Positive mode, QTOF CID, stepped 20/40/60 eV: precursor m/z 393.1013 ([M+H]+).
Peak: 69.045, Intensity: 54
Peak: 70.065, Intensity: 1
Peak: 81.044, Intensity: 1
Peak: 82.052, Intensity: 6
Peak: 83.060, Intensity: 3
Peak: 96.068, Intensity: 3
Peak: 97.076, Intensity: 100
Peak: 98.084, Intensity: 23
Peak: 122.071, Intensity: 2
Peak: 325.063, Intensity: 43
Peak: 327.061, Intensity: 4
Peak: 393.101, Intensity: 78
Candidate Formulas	C20H13F5N2O (-2.0 ppm), C15H16F4N4O2S (+2.6 ppm), C18H18F5O2P (-6.2 ppm), C12H21ClN8OS2 (-7.1 ppm), C20H16ClF3N2O (+9.4 ppm); 187 CHNOPSFCl formulas within 10 ppm
Formula	C15H16F4N4O2S
Rdbe	8
Smiles	CN1CCN(S(=O)(=O)c2cc(C(F)(F)F)ccc2F)CC1c1ncc[nH]1
Name	4-[2-fluoro-5-(trifluoromethyl)benzenesulfonyl]-2-(1H-imidazol-2-yl)-1-methylpiperazine
